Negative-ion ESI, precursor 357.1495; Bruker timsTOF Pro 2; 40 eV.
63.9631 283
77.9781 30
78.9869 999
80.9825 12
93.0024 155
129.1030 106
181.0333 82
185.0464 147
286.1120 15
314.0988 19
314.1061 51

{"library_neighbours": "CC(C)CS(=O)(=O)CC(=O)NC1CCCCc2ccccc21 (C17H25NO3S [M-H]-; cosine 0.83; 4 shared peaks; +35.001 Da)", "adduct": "[M+HCOO]-", "neutral_mass": "312.1508", "formula": "C15H24N2O3S", "precursor_ion": "C16H25N2O5S-", "fragments": "93.0024 C2H5O2S-; 78.9869 CH3O2S-; 63.9631 O2S-", "smiles": "CCC(C)(C)NC(=O)NC(CS(C)(=O)=O)c1ccccc1", "name": "1-(2-methanesulfonyl-1-phenylethyl)-3-(2-methylbutan-2-yl)urea"}
